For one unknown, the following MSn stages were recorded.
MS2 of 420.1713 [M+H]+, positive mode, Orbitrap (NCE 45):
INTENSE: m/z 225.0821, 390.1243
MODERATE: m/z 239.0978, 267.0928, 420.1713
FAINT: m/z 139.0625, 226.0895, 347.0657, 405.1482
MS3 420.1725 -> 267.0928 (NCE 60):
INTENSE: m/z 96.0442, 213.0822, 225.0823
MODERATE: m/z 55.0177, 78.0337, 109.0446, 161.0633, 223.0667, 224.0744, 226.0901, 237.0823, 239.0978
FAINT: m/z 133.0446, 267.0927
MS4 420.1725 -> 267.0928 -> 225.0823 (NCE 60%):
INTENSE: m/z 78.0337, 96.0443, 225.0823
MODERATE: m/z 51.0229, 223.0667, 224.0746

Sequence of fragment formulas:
C24H23FN3O3+ -(C8H11NO2)-> C16H12FN2O+ -(C2H2O)-> C14H10FN2+
formula: C24H22FN3O3
smiles: COc1ccc(OC)c(NC(=O)CCc2c(-c3ccc(F)cc3)nc3ccccn23)c1
